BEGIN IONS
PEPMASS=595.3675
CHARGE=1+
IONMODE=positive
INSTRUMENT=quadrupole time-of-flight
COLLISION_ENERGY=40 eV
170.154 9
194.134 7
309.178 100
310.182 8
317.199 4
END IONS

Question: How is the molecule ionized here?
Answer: [2M+Na]+
Question: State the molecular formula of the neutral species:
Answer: C14H26N2O4
Question: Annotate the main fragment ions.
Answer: 309.178 C14H26N2NaO4+; 170.154 C10H20NO+
Question: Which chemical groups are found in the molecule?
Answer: carboxylic acid; amide; tertiary amine; morpholine
Question: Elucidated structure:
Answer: CC1CN(C(C(=O)NCCC(=O)O)C(C)C)CC(C)O1
